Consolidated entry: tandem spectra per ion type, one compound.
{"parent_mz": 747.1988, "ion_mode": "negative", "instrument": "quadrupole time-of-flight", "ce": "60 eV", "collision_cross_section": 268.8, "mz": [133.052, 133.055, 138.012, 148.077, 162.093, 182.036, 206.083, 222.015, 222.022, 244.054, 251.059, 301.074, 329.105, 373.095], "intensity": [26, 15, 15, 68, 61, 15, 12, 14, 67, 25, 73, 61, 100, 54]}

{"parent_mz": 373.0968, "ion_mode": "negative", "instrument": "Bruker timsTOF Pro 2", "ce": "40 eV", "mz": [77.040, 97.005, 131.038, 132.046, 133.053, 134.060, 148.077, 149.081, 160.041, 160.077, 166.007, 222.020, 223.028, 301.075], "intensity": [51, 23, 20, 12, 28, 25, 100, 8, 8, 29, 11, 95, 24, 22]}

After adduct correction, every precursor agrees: 374.1030 from 747.1988 as [2M-H]-; 374.1041 from 373.0968 as [M-H]-.
{"formula": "C19H19ClN2O4", "fragments": "from the [M-H]- precursor, 223.028 C10H8ClN2O2-; 160.077 C10H10NO-; 148.077 C9H10NO-; 134.060 C8H8NO-; 77.040 C6H5-", "smiles": "CCN(CC(=O)NCc1ccc(Cl)cc1)C(=O)c1ccc(C(=O)O)cc1"}
